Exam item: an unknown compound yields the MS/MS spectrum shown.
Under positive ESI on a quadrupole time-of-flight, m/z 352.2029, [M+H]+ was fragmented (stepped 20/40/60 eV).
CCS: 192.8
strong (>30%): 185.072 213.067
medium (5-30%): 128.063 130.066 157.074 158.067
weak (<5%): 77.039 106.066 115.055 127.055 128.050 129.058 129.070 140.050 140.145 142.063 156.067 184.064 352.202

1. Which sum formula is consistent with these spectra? C21H25N3O2
2. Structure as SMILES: O=C(Cn1nc(-c2ccccc2)ccc1=O)NCCC1CC2CCC1C2
